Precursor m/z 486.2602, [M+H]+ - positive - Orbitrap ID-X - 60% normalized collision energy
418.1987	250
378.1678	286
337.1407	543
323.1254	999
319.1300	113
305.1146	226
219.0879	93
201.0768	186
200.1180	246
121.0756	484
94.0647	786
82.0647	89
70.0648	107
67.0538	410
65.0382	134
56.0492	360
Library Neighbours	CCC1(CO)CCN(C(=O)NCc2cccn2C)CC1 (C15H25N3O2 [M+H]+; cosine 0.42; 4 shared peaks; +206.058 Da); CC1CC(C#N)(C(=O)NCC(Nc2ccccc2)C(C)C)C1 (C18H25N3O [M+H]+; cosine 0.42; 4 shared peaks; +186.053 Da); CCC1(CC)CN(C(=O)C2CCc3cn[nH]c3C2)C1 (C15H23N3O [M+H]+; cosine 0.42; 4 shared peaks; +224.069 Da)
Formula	C27H31N7O2
Fragments	418.1987 C22H24N7O2+; 378.1678 C19H20N7O2+; 337.1407 C17H17N6O2+; 323.1254 C16H15N6O2+; 121.0756 C7H9N2+; 94.0647 C6H8N+; 67.0538 C5H7+; 56.0492 C3H6N+
Smiles	C#CCN1CCN(c2ccc(Nc3ncc4c(C)c(C(C)=O)c(=O)n(C5CCCC5)c4n3)nc2)CC1
Name	Palbociclib-propargyl
